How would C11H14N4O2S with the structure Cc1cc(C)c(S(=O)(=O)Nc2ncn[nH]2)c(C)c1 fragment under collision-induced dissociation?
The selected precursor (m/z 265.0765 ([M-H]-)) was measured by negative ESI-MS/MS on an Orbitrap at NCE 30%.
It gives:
<masses>63.9623 82.0285 119.0869 183.0489 265.0775</masses>
<heights>5.2 3.9 10.8 100.0 13.7</heights>
<annotation>"O2S-" "C2H2N4-" "C9H11-" "C9H11O2S-" "C11H13N4O2S-"</annotation>
